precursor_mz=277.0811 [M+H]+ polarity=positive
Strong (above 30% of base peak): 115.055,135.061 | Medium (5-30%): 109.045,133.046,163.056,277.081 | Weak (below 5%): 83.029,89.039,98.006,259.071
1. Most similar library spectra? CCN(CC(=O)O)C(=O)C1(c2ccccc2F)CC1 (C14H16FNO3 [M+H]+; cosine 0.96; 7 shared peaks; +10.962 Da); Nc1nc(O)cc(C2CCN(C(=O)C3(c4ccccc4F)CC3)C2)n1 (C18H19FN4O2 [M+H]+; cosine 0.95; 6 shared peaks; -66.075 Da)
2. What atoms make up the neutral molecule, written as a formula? C14H13FN2OS
3. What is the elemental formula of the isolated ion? C14H14FN2OS+
4. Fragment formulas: 163.056 C10H8FO+; 135.061 C9H8F+; 133.046 C9H6F+; 109.045 C7H6F+; 98.006 C4H4NS+
5. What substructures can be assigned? amide; benzene ring; thiazole; aryl fluoride
6. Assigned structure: O=C(NCc1nccs1)C1(c2ccc(F)cc2)CC1
7. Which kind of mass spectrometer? Bruker timsTOF Pro 2
8. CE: 20/40/60 eV combined
9. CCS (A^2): 163.7
